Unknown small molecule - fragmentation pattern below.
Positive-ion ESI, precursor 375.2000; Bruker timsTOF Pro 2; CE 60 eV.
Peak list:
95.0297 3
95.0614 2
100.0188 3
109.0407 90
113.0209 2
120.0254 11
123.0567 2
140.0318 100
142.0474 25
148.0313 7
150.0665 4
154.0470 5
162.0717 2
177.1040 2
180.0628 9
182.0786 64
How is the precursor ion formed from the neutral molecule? [M+H]+. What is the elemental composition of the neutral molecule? C20H24F2N4O. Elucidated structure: Cc1cc(C(=O)NC2CCN(c3c(F)cccc3F)C2)nn1C(C)C1CC1.
